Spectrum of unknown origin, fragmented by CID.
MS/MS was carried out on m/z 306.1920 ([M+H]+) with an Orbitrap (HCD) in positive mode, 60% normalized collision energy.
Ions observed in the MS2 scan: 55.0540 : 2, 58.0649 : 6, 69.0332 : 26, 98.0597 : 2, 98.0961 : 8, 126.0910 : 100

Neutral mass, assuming [M+H]+: 306.1920 - 1.0073 = 305.1847 Da.
Of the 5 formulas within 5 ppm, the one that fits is C15H23N5O2 (-1.5 ppm, RDBE 7).
Peak-by-peak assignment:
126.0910 C7H12NO+, loss of C8H12N4O
98.0961 C6H12N+, loss of C9H12N4O2
69.0332 C4H5O+, loss of C11H19N5O
58.0649 C3H8N+, loss of C12H16N4O2
Our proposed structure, CCC(C(=O)N1CC(n2nc(C)nc2C)C1)N1CCCC1=O, matches the formula C15H23N5O2.
